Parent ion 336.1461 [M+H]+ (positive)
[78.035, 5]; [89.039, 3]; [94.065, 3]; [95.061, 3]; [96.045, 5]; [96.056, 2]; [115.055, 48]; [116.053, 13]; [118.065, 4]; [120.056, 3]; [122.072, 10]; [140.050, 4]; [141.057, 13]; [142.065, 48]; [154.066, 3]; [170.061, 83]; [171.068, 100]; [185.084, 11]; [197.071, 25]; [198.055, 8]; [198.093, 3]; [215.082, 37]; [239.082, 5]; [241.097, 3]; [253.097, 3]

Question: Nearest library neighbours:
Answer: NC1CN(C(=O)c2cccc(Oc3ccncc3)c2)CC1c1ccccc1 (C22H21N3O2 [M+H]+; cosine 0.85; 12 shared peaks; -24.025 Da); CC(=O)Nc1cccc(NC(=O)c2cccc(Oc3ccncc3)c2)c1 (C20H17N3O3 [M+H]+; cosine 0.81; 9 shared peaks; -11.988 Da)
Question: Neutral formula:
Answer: C18H17N5O2
Question: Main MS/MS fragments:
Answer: 215.082 C12H11N2O2+; 170.061 C11H8NO+; 142.065 C10H8N+
Question: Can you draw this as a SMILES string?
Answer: O=C(NC1CCc2ncnn2C1)c1cccc(Oc2ccncc2)c1
Question: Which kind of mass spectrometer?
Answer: Bruker timsTOF Pro 2
Question: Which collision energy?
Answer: 60 eV
Question: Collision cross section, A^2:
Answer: 188.7
